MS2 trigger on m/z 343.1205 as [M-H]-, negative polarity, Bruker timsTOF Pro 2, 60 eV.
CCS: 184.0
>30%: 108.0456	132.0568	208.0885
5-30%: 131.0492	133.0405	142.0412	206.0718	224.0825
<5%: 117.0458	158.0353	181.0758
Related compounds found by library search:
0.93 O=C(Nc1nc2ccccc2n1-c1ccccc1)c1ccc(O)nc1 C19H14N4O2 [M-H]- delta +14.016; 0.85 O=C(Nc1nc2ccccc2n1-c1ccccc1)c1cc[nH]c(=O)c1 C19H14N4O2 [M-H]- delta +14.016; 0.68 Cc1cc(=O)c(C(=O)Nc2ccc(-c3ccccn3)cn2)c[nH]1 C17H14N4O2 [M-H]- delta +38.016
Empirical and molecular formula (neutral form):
C20H16N4O2
Top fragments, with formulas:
208.0885 C13H10N3-, 206.0718 C13H8N3-, 158.0353 C8H4N3O-, 142.0412 C8H4N3-, 133.0405 C7H5N2O-, 132.0568 C7H6N3-, 117.0458 C7H5N2-, 108.0456 C6H6NO-
Output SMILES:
Cc1cc(=O)[nH]cc1C(=O)Nc1nc2ccccc2n1-c1ccccc1
